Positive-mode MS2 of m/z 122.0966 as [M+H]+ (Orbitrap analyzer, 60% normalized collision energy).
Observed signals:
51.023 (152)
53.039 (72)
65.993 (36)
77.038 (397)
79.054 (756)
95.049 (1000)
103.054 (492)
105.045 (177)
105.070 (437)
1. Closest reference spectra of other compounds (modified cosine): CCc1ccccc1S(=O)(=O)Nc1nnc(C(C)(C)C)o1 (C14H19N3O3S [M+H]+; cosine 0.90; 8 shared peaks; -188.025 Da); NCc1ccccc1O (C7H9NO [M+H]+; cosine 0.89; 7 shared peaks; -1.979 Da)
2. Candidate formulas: C8H11N (+1.4 ppm)
3. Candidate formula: C8H11N
4. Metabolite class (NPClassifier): Alkaloids / Tyrosine alkaloids / Phenylethylamines
5. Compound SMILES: NCCc1ccccc1
6. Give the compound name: Phenethylamine
7. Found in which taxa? Senegalia berlandieri, Homo sapiens, Desmodium triflorum, Alhagi maurorum, among others
